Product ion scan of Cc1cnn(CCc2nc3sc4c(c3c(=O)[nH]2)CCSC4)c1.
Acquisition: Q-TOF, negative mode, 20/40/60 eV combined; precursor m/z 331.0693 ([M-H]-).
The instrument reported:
m/z,norm. int.
285.0816,100
331.0694,90
203.0287,38
81.0464,25
297.0820,5
Collision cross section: 180.3
